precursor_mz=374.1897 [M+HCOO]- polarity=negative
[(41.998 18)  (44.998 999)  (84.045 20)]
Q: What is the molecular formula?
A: C16H25F2N3O2
Q: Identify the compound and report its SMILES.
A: O=C(NC1CCN(C(=O)C2CC2)CC1)NC1CCC(F)(F)CC1
Q: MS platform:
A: Orbitrap ID-X
Q: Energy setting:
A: 60% (normalized)
